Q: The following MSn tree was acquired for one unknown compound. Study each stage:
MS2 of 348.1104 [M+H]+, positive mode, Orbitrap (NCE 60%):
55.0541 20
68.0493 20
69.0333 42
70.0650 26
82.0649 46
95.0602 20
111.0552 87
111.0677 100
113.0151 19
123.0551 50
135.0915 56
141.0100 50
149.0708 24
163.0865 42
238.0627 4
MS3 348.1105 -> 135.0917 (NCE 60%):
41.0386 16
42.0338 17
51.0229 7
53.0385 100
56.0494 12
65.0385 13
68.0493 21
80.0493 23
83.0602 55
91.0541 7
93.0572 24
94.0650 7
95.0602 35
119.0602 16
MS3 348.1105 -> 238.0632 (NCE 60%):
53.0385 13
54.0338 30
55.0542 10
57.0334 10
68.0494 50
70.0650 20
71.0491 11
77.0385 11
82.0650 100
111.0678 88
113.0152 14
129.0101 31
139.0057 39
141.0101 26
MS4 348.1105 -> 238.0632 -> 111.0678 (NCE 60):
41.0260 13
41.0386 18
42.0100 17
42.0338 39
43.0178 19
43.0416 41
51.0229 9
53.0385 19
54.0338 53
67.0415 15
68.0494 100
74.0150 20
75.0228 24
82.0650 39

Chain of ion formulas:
C17H19ClN3O3+ -(C9H8ClNO3)-> C8H11N2+
C17H19ClN3O3+ -(C5H6N2O)-> C12H13ClNO2+ -(C6H4ClO)-> C6H9NO+
1. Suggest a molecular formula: C17H18ClN3O3
2. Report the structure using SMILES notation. Cc1ccc(=O)n(CC2CN(C(=O)COc3cccc(Cl)c3)C2)n1
